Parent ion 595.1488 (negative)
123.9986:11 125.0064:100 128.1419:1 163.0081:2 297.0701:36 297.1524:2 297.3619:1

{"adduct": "[2M-H]-", "neutral_mass": "298.0776", "formula": "C16H14N2O2S", "rdbe": "11", "groups": "phenol; thioether; benzene ring", "smiles": "Oc1ccccc1SCc1nnc(Cc2ccccc2)o1", "instrument": "Bruker timsTOF Pro 2", "collision_energy": "20/40/60 eV combined", "ccs": "230.0"}
